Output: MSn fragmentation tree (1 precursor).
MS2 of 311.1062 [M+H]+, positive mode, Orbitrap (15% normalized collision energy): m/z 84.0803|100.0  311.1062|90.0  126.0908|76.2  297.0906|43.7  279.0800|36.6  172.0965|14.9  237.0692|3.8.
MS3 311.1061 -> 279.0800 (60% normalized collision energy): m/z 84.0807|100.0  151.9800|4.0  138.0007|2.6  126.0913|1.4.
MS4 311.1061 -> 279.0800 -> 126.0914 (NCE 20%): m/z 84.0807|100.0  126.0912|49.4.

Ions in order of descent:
C14H19N2O4S+ -(CH4O)-> C13H15N2O3S+ -(C6H3NO2S)-> C7H12NO+
FORMULA: C14H18N2O4S
SMILES: COC(=O)c1csc(NC(=O)C2(C)CCN(C(C)=O)C2)c1
